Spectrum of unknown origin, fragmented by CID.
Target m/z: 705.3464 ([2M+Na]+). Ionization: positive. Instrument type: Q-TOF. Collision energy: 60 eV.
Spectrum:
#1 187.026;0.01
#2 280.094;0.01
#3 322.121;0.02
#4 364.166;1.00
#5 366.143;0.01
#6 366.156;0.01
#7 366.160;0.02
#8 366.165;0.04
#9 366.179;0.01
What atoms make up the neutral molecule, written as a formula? C16H27N3O3S. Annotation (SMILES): CCC(SC)C(=O)NC(c1nc(C(C)C)no1)C1CCOCC1.
